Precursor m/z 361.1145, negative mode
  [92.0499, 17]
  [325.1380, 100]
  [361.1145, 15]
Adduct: [M+Cl]-
Formula: C19H22N2OS
Name: 1-phenyl-3-[(4-phenyloxan-4-yl)methyl]thiourea
Smiles: S=C(NCC1(c2ccccc2)CCOCC1)Nc1ccccc1
Instrument: Orbitrap ID-X
Collision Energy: merged NCE 15/20/60
